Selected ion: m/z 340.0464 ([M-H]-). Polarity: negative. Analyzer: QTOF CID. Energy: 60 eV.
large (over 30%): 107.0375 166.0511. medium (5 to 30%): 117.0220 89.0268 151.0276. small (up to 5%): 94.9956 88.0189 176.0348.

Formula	C15H13F2NO4S
Smiles	c1(CC(=O)Nc2ccc(C(=O)OC)cc2OC(F)F)ccsc1
